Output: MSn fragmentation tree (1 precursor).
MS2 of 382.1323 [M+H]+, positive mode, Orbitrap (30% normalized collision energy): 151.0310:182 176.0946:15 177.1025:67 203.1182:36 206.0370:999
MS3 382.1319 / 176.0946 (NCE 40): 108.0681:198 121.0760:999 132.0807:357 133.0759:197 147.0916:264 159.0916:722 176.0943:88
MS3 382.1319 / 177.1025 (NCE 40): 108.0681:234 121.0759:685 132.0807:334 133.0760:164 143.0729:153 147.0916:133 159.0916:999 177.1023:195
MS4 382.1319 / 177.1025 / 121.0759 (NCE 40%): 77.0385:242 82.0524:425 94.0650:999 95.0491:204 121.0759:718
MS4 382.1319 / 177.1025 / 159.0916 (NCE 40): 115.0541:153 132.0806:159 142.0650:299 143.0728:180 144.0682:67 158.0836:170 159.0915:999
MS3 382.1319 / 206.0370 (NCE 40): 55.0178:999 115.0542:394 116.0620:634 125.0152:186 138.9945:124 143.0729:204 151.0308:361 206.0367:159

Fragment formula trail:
C21H21ClN3O2+, minus C11H8ClNO gives C10H13N2O+, minus C3H4O gives C7H9N2+
C21H21ClN3O2+, minus C11H8ClNO gives C10H13N2O+, minus H2O gives C10H11N2+
C21H21ClN3O2+, minus C10H12N2O gives C11H9ClNO+
{"formula": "C21H20ClN3O2", "smiles": "CC(Nc1ccc2c(c1)CCCC(=O)N2)c1ncc(-c2ccc(Cl)cc2)o1"}
